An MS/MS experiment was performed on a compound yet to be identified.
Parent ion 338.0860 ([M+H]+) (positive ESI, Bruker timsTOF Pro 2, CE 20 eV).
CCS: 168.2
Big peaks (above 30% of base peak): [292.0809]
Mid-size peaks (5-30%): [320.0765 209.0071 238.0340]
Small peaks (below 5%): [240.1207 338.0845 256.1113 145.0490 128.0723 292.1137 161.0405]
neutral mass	337.0784
precursor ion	C16H17FNO4S+
fragments	320.0765 C16H15FNO3S+; 292.0809 C15H15FNO2S+; 238.0340 C11H9FNO2S+; 209.0071 C10H6FO2S+
neutral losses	H2O (water) to 320.0765; CH2O2 (formic acid (or H2O + CO)) to 292.0809
formula	C16H16FNO4S
groups	carboxylic acid, sulfonamide, benzene ring, piperidine, aryl fluoride
smiles	O=C(O)C1CCCN(S(=O)(=O)c2ccc3ccccc3c2F)C1
